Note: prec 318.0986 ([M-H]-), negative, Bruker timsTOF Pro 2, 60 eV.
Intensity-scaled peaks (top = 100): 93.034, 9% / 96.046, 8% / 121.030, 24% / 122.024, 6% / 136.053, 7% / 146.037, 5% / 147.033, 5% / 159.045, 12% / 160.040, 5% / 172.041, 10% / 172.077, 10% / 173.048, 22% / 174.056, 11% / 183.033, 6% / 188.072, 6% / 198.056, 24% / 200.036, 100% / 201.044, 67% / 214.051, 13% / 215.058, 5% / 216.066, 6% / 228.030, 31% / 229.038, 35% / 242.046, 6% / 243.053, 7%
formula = C16H17NO6
smiles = COc1cc(C)c(C(=O)NCc2ccc(C(=O)O)o2)cc1OC
